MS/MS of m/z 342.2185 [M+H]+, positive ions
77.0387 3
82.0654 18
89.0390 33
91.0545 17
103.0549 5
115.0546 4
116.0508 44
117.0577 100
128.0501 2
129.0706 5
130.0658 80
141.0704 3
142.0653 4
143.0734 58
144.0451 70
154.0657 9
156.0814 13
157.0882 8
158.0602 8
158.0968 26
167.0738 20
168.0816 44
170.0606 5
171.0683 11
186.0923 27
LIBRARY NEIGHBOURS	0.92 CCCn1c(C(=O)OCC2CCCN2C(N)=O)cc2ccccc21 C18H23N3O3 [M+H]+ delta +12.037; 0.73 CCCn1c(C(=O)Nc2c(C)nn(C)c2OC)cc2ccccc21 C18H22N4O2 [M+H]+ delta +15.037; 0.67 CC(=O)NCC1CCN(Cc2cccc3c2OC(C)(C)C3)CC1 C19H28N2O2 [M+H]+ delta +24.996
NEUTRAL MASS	341.2103
CANDIDATE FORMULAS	C17H28FN3O3 (-0.7 ppm), C12H29ClFN7O (+1.8 ppm), C20H27N3O2 (+2.6 ppm), C10H28FN9OS (-2.7 ppm); 29 CHNOPSFCl formulas within 10 ppm
FORMULA	C20H27N3O2
FRAGMENTS	168.0816 C12H10N+; 144.0451 C9H6NO+; 143.0734 C10H9N+; 130.0658 C9H8N+; 117.0577 C8H7N+
GROUPS	amide; benzene ring; indole; pyrrolidine
SMILES	C(CC)n1c(C(=O)N(C)CC2CCN(C(C)=O)C2)cc2ccccc21
INSTRUMENT	Bruker timsTOF Pro 2
COLLISION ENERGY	60 eV
CCS	184.8
